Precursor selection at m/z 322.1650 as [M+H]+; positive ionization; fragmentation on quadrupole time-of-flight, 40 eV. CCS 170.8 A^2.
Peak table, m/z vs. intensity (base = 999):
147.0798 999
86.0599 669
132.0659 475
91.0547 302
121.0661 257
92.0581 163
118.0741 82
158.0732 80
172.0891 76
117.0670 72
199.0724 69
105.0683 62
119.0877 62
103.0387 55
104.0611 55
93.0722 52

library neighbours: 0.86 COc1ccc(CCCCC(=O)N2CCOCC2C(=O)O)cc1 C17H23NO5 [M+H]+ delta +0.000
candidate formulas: C17H23NO5 (+0.3 ppm), C12H23F4NO4 (+4.4 ppm), C10H20FN7O4 (+5.1 ppm), C11H21F2N7S (+9.3 ppm), C17H24ClN3O (-9.5 ppm); 26 CHNOPSFCl formulas within 10 ppm
formula: C17H23NO5
name: 4-[5-(4-methoxyphenyl)pentanoyl]morpholine-2-carboxylic acid
smiles: COc1ccc(CCCCC(=O)N2CCOC(C(=O)O)C2)cc1
